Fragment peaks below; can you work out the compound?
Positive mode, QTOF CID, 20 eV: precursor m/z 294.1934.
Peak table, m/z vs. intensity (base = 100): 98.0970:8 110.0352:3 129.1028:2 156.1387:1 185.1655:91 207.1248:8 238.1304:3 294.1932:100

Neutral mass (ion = [M+H]+): 294.1934 - 1.0073 = 293.1861 Da.
Taking C14H23N5O2 from the 9 candidates at 10 ppm (+3.2 ppm error, RDBE 6).
So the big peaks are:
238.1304 C10H16N5O2+, loss of C4H8
207.1248 C10H15N4O+, loss of morpholine (C4H9NO)
185.1655 C10H21N2O+, loss of C4H3N3O
98.0970 C6H12N+, loss of C8H12N4O2
Bond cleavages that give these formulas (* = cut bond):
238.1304 *C(CN(*)C(=O)Cc1nc[nH]n1)N1CCOCC1
207.1248 *C1CN(C(=O)Cc2nc[nH]n2)CC1CC
185.1655 *N1CC(CC)C(N2CCOCC2)C1
98.0970 *C1CN(*)CC1CC
Compound: CCC1CN(C(=O)Cc2nc[nH]n2)CC1N1CCOCC1; Formula: C14H23N5O2
